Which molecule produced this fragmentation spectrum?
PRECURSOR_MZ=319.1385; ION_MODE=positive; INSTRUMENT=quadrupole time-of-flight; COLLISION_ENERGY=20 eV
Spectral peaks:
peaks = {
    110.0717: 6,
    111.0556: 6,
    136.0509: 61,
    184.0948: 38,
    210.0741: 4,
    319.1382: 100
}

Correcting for [M+H]+, the parent compound comes out at 319.1385 - 1.0073 = 318.1312 Da.
formula_candidates=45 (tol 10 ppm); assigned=C13H17F3N4O2; error=+2.7 ppm; rdbe=6
Key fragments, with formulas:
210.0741 C8H11F3NO2+, loss of C5H7N3
184.0948 C7H13F3NO+, loss of C6H5N3O
136.0509 C6H6N3O+, loss of C7H12F3NO
111.0556 C5H7N2O+, loss of C8H11F3N2O
110.0717 C5H8N3+, loss of C8H10F3NO2
These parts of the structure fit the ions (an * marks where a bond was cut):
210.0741 *C(=O)N1CCCC(O)(C(F)(F)F)CC1
184.0948 *N1CCCC(O)(C(F)(F)F)CC1
136.0509 *C(=O)Nc1ccnc(C)n1
110.0717 *Nc1ccnc(C)n1
Name: 4-hydroxy-N-(2-methylpyrimidin-4-yl)-4-(trifluoromethyl)azepane-1-carboxamide; Formula: C13H17F3N4O2; SMILES: Cc1nccc(NC(=O)N2CCCC(O)(C(F)(F)F)CC2)n1
